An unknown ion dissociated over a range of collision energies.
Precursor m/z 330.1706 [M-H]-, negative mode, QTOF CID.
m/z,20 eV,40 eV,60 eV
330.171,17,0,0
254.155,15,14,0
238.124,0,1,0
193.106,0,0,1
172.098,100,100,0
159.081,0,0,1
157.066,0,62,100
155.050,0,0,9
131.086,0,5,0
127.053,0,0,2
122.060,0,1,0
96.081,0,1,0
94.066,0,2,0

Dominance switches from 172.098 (C8H14NO3-) to 157.066 (C11H9O-) across the collision energy range.
Assign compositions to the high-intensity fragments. 254.155 C17H20NO-, 172.098 C8H14NO3-, 157.066 C11H9O-. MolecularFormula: C19H25NO4. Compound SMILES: COCC1(C(=O)O)CCCN(C(=O)Cc2ccc3c(c2)CCC3)C1.
